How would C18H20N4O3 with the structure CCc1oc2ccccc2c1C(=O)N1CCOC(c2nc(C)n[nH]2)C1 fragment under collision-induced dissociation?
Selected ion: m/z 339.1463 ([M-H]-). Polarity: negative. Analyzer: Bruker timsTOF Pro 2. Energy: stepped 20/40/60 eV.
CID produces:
**tall** 145.067 [C10H9O-],167.091,339.146 [C18H19N4O3-]
**medium** 160.076 [C10H10NO-]
CCS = 209.6
